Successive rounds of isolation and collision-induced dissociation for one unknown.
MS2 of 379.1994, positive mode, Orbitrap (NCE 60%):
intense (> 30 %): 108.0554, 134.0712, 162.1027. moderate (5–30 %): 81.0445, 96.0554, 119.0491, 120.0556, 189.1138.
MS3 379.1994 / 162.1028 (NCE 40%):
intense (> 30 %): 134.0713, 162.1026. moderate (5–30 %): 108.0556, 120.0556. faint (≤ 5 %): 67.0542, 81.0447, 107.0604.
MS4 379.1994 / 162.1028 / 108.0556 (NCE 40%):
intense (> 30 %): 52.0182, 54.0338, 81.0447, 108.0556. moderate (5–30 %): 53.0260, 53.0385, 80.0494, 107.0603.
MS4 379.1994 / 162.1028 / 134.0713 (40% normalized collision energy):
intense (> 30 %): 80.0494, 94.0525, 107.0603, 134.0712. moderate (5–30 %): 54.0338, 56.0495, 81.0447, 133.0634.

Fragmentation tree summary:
C19H23N8O+, minus C10H11N5O gives C9H12N3+, minus C4H6 gives C5H6N3+
C19H23N8O+, minus C10H11N5O gives C9H12N3+, minus C2H4 gives C7H8N3+
- In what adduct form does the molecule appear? [M+H]+
- Best-fit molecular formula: C19H22N8O
- Annotation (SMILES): Cc1ccc(-c2nnn(CC(=O)NC3CCCN(c4cccnn4)C3)n2)cc1
- Name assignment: 2-[5-(4-methylphenyl)-2H-1,2,3,4-tetrazol-2-yl]-N-[1-(pyridazin-3-yl)piperidin-3-yl]acetamide
